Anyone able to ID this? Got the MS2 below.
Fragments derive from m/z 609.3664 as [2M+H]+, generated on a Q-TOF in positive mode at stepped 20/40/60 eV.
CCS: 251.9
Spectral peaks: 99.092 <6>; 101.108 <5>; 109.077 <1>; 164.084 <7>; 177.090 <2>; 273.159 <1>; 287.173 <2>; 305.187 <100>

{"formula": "C17H24N2O3", "smiles": "CC=Cc1ccc(OCC(=O)N2CCNCC2C)c(OC)c1", "name": "2-[2-methoxy-4-(prop-1-en-1-yl)phenoxy]-1-(2-methylpiperazin-1-yl)ethan-1-one"}
